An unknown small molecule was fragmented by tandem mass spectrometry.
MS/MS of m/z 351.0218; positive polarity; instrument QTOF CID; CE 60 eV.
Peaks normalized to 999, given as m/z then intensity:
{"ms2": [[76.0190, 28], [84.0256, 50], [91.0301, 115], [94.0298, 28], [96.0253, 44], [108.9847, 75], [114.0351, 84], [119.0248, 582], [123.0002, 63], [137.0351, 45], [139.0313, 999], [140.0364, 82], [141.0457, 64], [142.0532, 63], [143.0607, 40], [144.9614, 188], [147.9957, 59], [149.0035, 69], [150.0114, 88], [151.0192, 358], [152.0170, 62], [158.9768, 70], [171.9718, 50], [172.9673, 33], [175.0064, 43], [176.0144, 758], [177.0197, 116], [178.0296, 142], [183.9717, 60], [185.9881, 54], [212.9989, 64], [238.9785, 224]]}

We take [M+H]+, so the intact neutral weighs 351.0218 - 1.0073 = 350.0145 Da.
formula_candidates=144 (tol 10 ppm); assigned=C15H9Cl2FN4O; error=+2.2 ppm; rdbe=12
Main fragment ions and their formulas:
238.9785 C10H5Cl2N2O+, loss of C5H5FN2
143.0607 C9H7N2+, loss of C6H3Cl2FN2O
141.0457 C6H6FN2O+, loss of C9H4Cl2N2
119.0248 C6H3N2O+, loss of C9H7Cl2FN2
96.0253 C5H3FN+, loss of C10H7Cl2N3O
Fragments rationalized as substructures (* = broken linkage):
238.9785 *C(=O)c1ccn(-c2ccc(Cl)c(Cl)c2)n1
141.0457 *C(=O)Nc1ccc(F)nc1
119.0248 *C(=O)Nc1ccc(*)nc1
96.0253 *c1ccc(F)nc1
Identity: 1-(3,4-dichlorophenyl)-N-(6-fluoropyridin-3-yl)-1H-pyrazole-3-carboxamide, C15H9Cl2FN4O, structure O=C(Nc1ccc(F)nc1)c1ccn(-c2ccc(Cl)c(Cl)c2)n1.
